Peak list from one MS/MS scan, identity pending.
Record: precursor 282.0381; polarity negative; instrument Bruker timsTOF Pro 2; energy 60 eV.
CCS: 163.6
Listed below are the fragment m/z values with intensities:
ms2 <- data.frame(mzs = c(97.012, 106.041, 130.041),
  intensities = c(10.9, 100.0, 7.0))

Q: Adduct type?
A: [M-H]-
Q: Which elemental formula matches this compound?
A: C11H13N3O2S2
Q: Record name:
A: N-(4,6-dimethylpyrimidin-2-yl)-5-methylthiophene-2-sulfonamide
Q: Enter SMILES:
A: Cc1cc(C)nc(NS(=O)(=O)c2ccc(C)s2)n1
